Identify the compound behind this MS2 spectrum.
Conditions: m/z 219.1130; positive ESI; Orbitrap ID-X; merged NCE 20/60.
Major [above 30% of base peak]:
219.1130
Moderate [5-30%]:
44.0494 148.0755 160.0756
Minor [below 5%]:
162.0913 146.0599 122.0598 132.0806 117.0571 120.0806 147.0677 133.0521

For [M+H]+ the neutral molecule weighs 219.1130 - 1.0073 = 218.1057.
3 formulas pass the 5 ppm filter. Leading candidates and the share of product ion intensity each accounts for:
C12H14N2O2 +0.9 ppm, 100%
C9H15FN2O3 -4.3 ppm, 34%
C7H15ClN6 +4.8 ppm, 40%
For C12H14N2O2, m/z 132.0806 corresponds to C9H10N+; C7H15ClN6 offers no such fragment.
Consensus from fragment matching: C12H14N2O2 (+0.9 ppm error, RDBE 7).
Formulas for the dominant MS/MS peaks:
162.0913 C10H12NO+, loss of C2H3NO
160.0756 C10H10NO+, loss of C2H5NO
148.0755 C9H10NO+, loss of C3H5NO
146.0599 C9H8NO+, loss of C3H7NO
122.0598 C7H8NO+, loss of C5H7NO
44.0494 C2H6N+, loss of C10H9NO2
Observed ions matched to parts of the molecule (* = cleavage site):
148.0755 *C1CC(*)c2cccc(=O)n2C1
146.0599 *C1CC(*)c2cccc(=O)n2C1
122.0598 *CC1CC(*)CN(C=O)C1
Which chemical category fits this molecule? Alkaloids and derivatives / Lupin alkaloids
It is N-Formylcytisine, C12H14N2O2; SMILES string O=CN1CC2CC(C1)c1cccc(=O)n1C2.
